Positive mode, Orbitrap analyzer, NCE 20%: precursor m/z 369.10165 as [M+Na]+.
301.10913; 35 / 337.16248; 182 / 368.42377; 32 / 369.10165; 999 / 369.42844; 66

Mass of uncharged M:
346.1129
Candidate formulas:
C8H14F4N8O3 (-0.2 ppm), C15H21Cl2FN4 (-0.9 ppm), C18H16F2N2O3 (-1.4 ppm), C14H28Cl2O3S (-3.4 ppm); 48 CHNOPSFCl formulas within 5 ppm
Which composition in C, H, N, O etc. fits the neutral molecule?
C18H16F2N2O3
Rings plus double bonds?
11
SMILES:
COc1ccc(NC(=O)c2c(F)cccc2F)cc1N1CCCC1=O
